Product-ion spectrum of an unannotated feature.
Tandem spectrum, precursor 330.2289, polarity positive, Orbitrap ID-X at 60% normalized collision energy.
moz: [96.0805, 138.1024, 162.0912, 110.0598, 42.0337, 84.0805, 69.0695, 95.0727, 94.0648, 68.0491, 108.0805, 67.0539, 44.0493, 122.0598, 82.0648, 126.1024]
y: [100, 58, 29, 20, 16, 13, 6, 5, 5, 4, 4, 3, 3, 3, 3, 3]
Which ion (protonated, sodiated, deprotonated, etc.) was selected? [M+H]+
Calculate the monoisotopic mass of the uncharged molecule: 329.2216
What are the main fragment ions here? 162.0912 C10H12NO+; 138.1024 C7H12N3+; 96.0805 C6H10N+
Which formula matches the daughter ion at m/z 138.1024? C7H12N3+
Peaks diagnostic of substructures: 84.0805 = tetrahydropyridinium (piperidine type)
Molecular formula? C18H27N5O
Functional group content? tertiary amine, pyridine, piperidine
Write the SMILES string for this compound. Cc1cccnc1OC1CCN(Cc2nnc(C(C)C)n2C)CC1
